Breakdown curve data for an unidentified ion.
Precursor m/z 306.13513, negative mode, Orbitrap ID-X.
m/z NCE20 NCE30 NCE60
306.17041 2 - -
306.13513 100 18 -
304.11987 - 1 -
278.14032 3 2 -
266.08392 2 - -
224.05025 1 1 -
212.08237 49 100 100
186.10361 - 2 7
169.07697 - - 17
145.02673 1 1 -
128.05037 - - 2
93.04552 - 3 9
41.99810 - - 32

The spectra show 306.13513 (C17H16N5O-) as the strongest signal at low energy, with 212.08237 (C12H10N3O-) taking its place at high energy.
Adduct: [M-H]-
Fragments: 212.08237 C12H10N3O-, 169.07697 C11H9N2-, 41.99810 CNO-
Formula: C17H17N5O
Smiles: Cc1cnc(C(=O)Nc2cccc(-c3nc(C)c(C)[nH]3)c2)cn1
